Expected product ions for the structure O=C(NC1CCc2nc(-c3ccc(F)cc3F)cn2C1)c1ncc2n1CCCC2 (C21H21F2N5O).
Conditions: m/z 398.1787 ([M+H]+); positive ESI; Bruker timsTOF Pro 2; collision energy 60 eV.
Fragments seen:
81.046 : 5
123.093 : 16
127.036 : 3
139.036 : 4
154.047 : 7
193.058 : 25 C10H7F2N2+
194.066 : 28 C10H8F2N2+
207.073 : 7 C11H9F2N2+
218.066 : 4 C12H8F2N2+
231.074 : 7 C13H9F2N2+
233.089 : 42 C13H11F2N2+
276.095 : 100 C14H12F2N3O+
Collision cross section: 199.5
